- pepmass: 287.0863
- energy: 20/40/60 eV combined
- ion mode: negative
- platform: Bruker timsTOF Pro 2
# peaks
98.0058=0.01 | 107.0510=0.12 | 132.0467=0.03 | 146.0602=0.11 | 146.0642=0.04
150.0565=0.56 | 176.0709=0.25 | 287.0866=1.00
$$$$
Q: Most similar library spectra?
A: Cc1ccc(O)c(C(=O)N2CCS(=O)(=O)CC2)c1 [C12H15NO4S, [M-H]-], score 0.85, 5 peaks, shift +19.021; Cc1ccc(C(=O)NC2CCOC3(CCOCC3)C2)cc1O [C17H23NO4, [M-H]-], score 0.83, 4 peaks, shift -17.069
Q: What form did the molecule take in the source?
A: [M-H]-
Q: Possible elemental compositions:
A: C7H18ClFN6OS (+0.1 ppm), C13H10F2N6 (+0.3 ppm), C15H16N2O2S (+1.1 ppm); 44 CHNOPSFCl formulas within 10 ppm
Q: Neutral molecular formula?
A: C15H16N2O2S
Q: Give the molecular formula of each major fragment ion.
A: 176.0709 C10H10NO2-, 150.0565 C8H8NO2-, 146.0602 C9H8NO-, 107.0510 C7H7O-
Q: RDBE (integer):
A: 9
Q: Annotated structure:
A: O=C(NC1CCc2ncsc2C1)c1cccc(CO)c1
